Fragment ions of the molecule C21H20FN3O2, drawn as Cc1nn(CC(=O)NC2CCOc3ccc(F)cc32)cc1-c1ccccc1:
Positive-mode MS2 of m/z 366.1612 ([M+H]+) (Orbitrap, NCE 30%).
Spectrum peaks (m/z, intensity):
+++ (> 30 %):
151.055
++ (5–30 %):
123.061 171.092 216.114
